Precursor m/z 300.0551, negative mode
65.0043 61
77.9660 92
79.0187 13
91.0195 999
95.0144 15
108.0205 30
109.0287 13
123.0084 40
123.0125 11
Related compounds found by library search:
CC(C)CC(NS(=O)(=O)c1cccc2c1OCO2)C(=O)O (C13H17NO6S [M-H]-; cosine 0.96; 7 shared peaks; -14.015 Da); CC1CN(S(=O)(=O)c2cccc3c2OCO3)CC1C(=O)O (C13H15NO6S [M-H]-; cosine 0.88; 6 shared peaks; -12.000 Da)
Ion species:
[M-H]-
Which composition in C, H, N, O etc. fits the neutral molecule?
C12H15NO6S
Can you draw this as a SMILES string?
CC(C)C(NS(=O)(=O)c1cccc2c1OCO2)C(=O)O
MS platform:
Bruker timsTOF Pro 2
CE:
60 eV
Collision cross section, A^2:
159.9
